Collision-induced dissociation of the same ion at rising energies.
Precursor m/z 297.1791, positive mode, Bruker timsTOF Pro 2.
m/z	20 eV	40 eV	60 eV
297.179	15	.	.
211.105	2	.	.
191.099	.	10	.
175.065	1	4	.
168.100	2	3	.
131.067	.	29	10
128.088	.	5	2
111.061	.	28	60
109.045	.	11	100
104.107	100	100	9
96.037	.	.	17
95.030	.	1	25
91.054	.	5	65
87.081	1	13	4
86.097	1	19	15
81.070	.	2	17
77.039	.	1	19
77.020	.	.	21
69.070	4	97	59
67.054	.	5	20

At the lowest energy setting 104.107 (C5H14NO+) is the base peak; at the highest, 109.045 (C7H6F+) is.
ADDUCT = [M+H]+
FORMULA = C13H23F3N2O2
SMILES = C(CO)(NC(=O)NC(C1CCCC1)C(F)(F)F)C(C)C
